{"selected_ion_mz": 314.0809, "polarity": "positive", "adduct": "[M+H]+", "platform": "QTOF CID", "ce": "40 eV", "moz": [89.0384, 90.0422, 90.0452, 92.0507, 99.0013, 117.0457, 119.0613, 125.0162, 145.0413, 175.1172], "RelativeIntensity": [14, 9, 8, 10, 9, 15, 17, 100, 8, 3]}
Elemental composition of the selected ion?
C15H13ClN5O+
Any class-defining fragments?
125.0162 = chlorobenzyl
What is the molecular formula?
C15H12ClN5O
Equivalents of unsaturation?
12
Present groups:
amide, benzene ring, aryl chloride
Give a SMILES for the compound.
c1(CNC(=O)c2cccc(-n3cnnn3)c2)ccc(Cl)cc1
